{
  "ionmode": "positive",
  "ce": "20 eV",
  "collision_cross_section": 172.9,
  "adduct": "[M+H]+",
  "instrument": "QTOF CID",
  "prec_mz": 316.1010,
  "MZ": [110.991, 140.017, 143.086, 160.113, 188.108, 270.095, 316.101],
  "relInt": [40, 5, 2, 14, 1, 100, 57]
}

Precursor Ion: C17H18NO3S+
Fragments: 270.095 C16H16NOS+, 160.113 C11H14N+, 140.017 C6H6NOS+, 110.991 C5H3OS+
Neutral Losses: CH2O2 (formic acid (or H2O + CO)) to 270.095
Formula: C17H17NO3S
Rdbe: 10
Groups: carboxylic acid; amide; benzene ring; piperidine; thiophene
Smiles: O=C(c1cccs1)N1CCC(C(=O)O)(c2ccccc2)CC1
Name: 4-phenyl-1-(thiophene-2-carbonyl)piperidine-4-carboxylic acid
